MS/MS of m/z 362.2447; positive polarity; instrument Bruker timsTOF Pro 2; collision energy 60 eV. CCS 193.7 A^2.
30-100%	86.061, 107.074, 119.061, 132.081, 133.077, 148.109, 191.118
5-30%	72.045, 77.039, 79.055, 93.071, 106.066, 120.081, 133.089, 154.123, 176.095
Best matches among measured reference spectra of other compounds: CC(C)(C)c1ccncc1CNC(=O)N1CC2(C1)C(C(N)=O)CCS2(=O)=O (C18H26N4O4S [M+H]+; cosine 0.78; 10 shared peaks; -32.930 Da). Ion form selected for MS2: [M+H]+. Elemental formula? C20H31N3O3. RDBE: 7. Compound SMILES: CC(C)(C)c1ccncc1CNC(=O)N1CCOCC1C1CCCC1O.
